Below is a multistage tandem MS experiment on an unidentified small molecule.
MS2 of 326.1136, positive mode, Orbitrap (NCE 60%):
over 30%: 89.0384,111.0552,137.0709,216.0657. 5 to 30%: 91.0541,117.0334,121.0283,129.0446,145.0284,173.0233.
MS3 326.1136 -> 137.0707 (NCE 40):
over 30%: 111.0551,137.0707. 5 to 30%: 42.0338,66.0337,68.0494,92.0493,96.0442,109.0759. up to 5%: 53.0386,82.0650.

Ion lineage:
C17H16N3O4+ -(C10H7NO3)-> C7H9N2O+
Adduct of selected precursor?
[M+H]+
Which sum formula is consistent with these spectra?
C17H15N3O4
Structure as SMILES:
Cc1ccc(=O)n(CCNC(=O)c2cc(=O)c3ccccc3o2)n1
